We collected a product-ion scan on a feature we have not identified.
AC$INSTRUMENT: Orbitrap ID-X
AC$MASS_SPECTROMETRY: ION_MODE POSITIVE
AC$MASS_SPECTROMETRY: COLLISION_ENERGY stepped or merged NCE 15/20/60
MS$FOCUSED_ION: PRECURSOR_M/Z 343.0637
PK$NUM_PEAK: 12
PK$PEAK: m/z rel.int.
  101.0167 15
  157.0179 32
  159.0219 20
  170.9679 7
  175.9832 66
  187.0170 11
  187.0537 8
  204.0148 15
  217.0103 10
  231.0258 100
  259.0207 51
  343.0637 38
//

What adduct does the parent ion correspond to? [M+H]+
Which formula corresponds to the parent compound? C11H14N6O3S2
Identify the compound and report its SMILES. CCOC(=O)c1sc(NC(=O)CSc2nnnn2C)nc1C
